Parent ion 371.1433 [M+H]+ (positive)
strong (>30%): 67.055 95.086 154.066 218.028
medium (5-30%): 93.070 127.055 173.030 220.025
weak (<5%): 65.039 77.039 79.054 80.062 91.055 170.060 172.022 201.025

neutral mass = 370.1351
formula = C20H22N2O3S
fragments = 218.028 C11H8NO2S+; 154.066 C11H8N+; 95.086 C7H11+; 93.070 C7H9+; 67.055 C5H7+
smiles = CN(C(=O)CN1c2cccc3cccc(c23)S1(=O)=O)C(C1CC1)C1CC1
instrument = Bruker timsTOF Pro 2
collision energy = 40 eV
ccs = 184.9
